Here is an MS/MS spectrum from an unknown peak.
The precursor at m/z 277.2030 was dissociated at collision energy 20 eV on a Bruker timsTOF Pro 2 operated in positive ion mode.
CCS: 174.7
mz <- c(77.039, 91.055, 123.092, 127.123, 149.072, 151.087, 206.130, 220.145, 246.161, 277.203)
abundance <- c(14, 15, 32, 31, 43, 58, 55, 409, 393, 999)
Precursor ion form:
[M+H]+
What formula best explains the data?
C15H24N4O
Known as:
6-ethyl-3-methyl-4-[(3R,5S)-3,4,5-trimethylpiperazine-1-carbonyl]pyridazine
Proposed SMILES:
CC1CN(C(=O)c2cc(CC)nnc2C)CC(C)N1C
